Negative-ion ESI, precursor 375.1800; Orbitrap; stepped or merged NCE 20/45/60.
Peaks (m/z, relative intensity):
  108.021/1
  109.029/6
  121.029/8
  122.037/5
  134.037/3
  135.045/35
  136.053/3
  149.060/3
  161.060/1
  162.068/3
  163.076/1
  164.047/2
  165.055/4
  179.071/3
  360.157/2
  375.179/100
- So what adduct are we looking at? [M-H]-
- MolecularFormula: C21H28O6
- Best-matching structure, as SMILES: COc1cc(CCC(O)CC(O)CCc2ccc(O)c(OC)c2)ccc1O
- Chemical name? 1,7-bis(4-hydroxy-3-methoxyphenyl)heptane-3,5-diol
- Known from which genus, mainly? Zingiber
